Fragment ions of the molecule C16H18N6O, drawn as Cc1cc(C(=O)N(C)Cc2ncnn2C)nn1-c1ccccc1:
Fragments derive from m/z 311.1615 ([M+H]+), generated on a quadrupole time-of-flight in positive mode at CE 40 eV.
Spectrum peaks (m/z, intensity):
- INTENSE, over 30%: 185.0715
- MODERATE, 5 to 30%: 157.0764; 144.0451; 130.0657; 116.0500; 89.0387
- FAINT, up to 5%: 184.0633; 167.0602; 158.0604; 142.0532; 128.0560; 96.0558; 82.0286
Ion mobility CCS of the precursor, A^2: 172.2
